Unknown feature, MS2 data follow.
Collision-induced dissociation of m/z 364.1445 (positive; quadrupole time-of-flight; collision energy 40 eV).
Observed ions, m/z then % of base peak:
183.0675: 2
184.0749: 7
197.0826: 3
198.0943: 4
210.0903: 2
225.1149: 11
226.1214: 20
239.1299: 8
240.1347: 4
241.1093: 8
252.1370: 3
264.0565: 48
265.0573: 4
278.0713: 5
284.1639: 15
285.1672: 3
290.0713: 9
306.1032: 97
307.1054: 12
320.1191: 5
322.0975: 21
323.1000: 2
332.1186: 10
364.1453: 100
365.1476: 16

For [M+H]+ the neutral molecule weighs 364.1445 - 1.0073 = 363.1372.
Mass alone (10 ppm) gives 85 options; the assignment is C16H21N5O3S, error +2.0 ppm, RDBE 9.
Which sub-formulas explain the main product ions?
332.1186 C15H18N5O2S+, loss of methanol (CH4O)
322.0975 C13H16N5O3S+, loss of propene (C3H6)
306.1032 C13H16N5O2S+, loss of C3H6O
290.0713 C12H12N5O2S+, loss of C4H10O
284.1639 C16H20N4O+, loss of H2NO2S
264.0565 C10H10N5O2S+, loss of C6H12O
241.1093 C13H13N4O+, loss of C3H9NO2S
239.1299 C14H15N4+, loss of C2H7NO3S
225.1149 C13H13N4+, loss of C3H9NO3S
Cleavage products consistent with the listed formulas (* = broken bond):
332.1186 *CCn1c(-c2cnn(CCC)c2)nc2cc(S(N)(=O)=O)ccc21
322.0975 *n1cc(-c2nc3cc(S(N)(=O)=O)ccc3n2CCOC)cn1
306.1032 *n1c(-c2cnn(CCC)c2)nc2cc(S(N)(=O)=O)ccc21
284.1639 *c1ccc2c(c1)nc(-c1cnn(CCC)c1)n2CCOC
Output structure CCCn1cc(-c2nc3cc(S(N)(=O)=O)ccc3n2CCOC)cn1, formula C16H21N5O3S.
